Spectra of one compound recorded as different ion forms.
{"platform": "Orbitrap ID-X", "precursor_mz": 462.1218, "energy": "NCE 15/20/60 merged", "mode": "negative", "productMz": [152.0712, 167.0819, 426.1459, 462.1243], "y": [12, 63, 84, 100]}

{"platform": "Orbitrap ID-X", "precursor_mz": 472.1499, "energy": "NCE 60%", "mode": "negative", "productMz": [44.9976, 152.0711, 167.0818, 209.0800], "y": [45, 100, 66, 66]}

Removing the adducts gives 427.1524 from 462.1218 as [M+Cl]-; 427.1517 from 472.1499 as [M+HCOO]-.
Formula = C20H21F4N3O3
Fragments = from the [M+Cl]- precursor, 426.1459 C20H20F4N3O3-, 167.0819 C8H11N2O2-, 152.0712 C8H10NO2-
Smiles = O=C(NCC1(c2cc(F)cc(C(F)(F)F)c2)CC1)Nc1cc(C2CCOCC2)on1
